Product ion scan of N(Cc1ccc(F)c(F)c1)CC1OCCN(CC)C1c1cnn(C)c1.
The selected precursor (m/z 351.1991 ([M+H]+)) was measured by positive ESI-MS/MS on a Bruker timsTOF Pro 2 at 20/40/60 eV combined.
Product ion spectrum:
196.146 100 C10H18N3O+
125.072 35 C6H9N2O+
127.036 29 C7H5F2+
109.077 6
72.082 6 C4H10N+
351.200 4 C18H25F2N4O+
156.063 4 C8H8F2N+
208.146 2 C11H18N3O+
